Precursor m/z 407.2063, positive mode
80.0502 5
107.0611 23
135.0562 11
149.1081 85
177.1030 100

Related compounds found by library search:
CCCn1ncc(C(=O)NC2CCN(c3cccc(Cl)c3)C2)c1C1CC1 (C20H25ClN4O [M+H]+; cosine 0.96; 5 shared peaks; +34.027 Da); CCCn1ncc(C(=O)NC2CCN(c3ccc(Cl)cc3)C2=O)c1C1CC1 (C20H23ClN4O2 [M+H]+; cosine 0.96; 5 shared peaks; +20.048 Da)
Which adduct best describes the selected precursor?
[M+H]+
Neutral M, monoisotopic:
406.1980
Formula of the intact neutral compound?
C21H25F3N4O
SMILES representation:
CCCn1ncc(C(=O)NC2CCN(c3ccc(C(F)(F)F)cc3)C2)c1C1CC1
Instrument:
Bruker timsTOF Pro 2
Which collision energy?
40 eV
CCS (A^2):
202.7
